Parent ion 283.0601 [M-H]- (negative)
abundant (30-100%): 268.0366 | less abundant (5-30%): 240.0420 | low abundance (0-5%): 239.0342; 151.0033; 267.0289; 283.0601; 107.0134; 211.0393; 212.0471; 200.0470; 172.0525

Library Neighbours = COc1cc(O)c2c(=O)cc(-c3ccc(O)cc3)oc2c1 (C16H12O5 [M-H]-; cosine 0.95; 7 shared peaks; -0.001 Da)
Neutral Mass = 284.0685
Candidate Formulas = C9H15ClF2N4S (-0.1 ppm), C10H13N4O4P (-0.2 ppm), C10H5FN10 (-3.1 ppm), C16H12O5 (-3.9 ppm), C20H12S (+4.9 ppm); 25 CHNOPSFCl formulas within 5 ppm
Formula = C16H12O5
Precursor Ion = C16H11O5-
Class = O-methylated flavonoids
Np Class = Shikimates and Phenylpropanoids / Flavonoids / Flavones
Smiles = COc1ccc(-c2cc(=O)c3c(O)cc(O)cc3o2)cc1
Name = acacetin
Reported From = Ginkgo biloba, Carthamus tinctorius, Volkameria inermis, among others
Instrument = Orbitrap ID-X
Collision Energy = NCE 45
